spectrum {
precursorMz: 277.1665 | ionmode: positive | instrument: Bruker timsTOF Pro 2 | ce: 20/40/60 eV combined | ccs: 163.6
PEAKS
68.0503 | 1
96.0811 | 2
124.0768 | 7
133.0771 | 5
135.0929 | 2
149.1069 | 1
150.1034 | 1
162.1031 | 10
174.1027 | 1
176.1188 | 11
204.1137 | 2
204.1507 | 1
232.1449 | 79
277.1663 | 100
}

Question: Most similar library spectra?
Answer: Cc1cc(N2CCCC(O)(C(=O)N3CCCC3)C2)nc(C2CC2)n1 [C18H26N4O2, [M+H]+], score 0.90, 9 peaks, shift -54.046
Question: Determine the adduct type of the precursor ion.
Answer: [M+H]+
Question: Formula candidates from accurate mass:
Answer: C14H20N4O2 (+2.2 ppm), C12H25N2O3P (-3.8 ppm), C14H28OS2 (+3.9 ppm); 8 CHNOPSFCl formulas within 10 ppm
Question: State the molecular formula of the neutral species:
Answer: C14H20N4O2
Question: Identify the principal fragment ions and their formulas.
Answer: 232.1449 C13H18N3O+, 176.1188 C10H14N3+, 162.1031 C9H12N3+
Question: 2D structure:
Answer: C1(O)(C(N)=O)CCCN(c2cc(C)nc(C3CC3)n2)C1
Question: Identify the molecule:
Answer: 1-(2-cyclopropyl-6-methylpyrimidin-4-yl)-3-hydroxypiperidine-3-carboxamide
